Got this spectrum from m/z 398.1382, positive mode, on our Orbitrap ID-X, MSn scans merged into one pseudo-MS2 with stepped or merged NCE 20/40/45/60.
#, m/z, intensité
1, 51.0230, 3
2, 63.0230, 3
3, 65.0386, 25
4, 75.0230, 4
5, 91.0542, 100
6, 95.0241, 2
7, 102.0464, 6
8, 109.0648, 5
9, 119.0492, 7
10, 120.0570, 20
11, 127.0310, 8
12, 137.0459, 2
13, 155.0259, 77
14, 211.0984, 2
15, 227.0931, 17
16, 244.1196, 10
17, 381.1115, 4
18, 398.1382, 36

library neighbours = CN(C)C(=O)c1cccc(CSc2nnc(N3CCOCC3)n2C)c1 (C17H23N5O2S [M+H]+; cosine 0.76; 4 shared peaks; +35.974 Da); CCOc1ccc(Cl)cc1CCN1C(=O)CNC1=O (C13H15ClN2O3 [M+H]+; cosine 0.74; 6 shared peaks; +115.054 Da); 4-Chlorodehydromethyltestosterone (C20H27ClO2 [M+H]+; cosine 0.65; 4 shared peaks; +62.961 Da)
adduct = [M+H]+
neutral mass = 397.1306
formula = C20H20ClN5O2
fragments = 244.1196 C12H14N5O+; 227.0931 C12H11N4O+; 155.0259 C8H8ClO+; 91.0542 C7H7+; 65.0386 C5H5+
smiles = NC(=O)c1cnc(NCCc2ccc(O)c(Cl)c2)nc1NCc1ccccc1
